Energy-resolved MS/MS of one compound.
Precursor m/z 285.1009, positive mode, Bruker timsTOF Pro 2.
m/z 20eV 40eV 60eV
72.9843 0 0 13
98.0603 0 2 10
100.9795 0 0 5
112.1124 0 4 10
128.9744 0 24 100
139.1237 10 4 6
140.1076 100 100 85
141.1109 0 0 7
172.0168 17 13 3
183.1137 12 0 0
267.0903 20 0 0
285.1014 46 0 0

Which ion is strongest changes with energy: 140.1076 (C8H14NO+) at the low end, 128.9744 (C5H2ClO2+) at the high end.
1. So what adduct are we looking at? [M+H]+
2. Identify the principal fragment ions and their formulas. 267.0903 C13H16ClN2O2+; 183.1137 C9H15N2O2+; 172.0168 C7H7ClNO2+; 140.1076 C8H14NO+; 128.9744 C5H2ClO2+; 112.1124 C7H14N+; 72.9843 C3H2Cl+
3. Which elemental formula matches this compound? C13H17ClN2O3
4. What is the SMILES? O=C(NCCN1CCCCCC1=O)c1ccc(Cl)o1
5. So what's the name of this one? 5-chloro-N-[2-(2-oxoazepan-1-yl)ethyl]furan-2-carboxamide
